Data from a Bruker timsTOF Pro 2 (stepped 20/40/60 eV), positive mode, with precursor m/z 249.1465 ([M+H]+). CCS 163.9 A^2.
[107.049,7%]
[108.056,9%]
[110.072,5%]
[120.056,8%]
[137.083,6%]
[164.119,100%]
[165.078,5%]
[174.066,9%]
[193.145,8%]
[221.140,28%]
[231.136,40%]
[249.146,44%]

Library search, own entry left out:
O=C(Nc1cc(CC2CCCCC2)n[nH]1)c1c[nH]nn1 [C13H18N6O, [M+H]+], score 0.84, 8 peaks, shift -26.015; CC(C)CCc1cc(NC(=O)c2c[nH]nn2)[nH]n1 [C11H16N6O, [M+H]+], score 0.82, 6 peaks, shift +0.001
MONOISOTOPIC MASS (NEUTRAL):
248.1386
Candidate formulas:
C11H16N6O (+2.7 ppm), C10H21ClN4O (-4.7 ppm), C10H20N2O5 (+8.1 ppm); 11 CHNOPSFCl formulas within 10 ppm
Formula:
C11H16N6O
Which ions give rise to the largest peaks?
231.136 C11H15N6+; 164.119 C9H14N3+; 108.056 C5H6N3+
Annotated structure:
CC(C)(C)Cc1cc(NC(=O)c2c[nH]nn2)[nH]n1
Best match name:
N-[3-(2,2-dimethylpropyl)-1H-pyrazol-5-yl]-1H-1,2,3-triazole-4-carboxamide
